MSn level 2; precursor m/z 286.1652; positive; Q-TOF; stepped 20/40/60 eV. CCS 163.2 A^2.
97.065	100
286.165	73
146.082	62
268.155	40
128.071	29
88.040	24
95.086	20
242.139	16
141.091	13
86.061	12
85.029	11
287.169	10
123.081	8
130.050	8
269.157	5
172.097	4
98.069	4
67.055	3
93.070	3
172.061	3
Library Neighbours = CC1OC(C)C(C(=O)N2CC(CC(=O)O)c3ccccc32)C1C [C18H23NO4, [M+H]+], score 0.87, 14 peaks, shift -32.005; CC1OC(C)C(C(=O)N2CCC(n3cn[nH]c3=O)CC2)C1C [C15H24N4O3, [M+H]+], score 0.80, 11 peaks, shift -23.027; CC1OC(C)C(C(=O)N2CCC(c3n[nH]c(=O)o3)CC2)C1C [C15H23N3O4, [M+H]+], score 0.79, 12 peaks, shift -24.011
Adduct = [M+H]+
Candidate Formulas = C10H19F4N5 (+0.9 ppm), C14H23NO5 (+1.1 ppm), C8H24N5O4P (+4.7 ppm), C12H22F3NO3 (+9.6 ppm), C18H23NS (+9.8 ppm); 14 CHNOPSFCl formulas within 10 ppm
Formula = C14H23NO5
Fragments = 268.155 C14H22NO4+; 146.082 C6H12NO3+; 97.065 C6H9O+
Smiles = CC1OC(C)C(C(=O)N2CCOC(CC(=O)O)C2)C1C
